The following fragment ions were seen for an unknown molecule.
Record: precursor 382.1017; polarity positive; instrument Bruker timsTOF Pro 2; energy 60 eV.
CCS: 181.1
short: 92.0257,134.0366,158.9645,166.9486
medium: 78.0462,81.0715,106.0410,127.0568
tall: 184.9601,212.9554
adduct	[M+H]+
formula	C18H24BrNO3
smiles	O=C(O)c1ccc(CN2CCC(O)C(C3CCCC3)C2)c(Br)c1
